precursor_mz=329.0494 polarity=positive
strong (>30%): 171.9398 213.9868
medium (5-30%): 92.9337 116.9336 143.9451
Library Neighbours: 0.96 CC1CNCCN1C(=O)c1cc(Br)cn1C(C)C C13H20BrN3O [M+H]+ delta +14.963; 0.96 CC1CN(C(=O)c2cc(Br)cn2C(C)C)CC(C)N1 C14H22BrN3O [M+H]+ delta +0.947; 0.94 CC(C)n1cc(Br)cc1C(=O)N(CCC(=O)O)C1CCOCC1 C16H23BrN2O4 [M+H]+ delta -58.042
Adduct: [M+H]+
Formula: C13H17BrN2O3
Precursor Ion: C13H18BrN2O3+
Fragments: 213.9868 C8H9BrNO+, 171.9398 C5H3BrNO+, 143.9451 C4H3BrN+
Smiles: CC(C)n1cc(Br)cc1C(=O)N(CC(=O)O)C1CC1
Instrument: Bruker timsTOF Pro 2
Collision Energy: stepped 20/40/60 eV
Ccs: 229.7
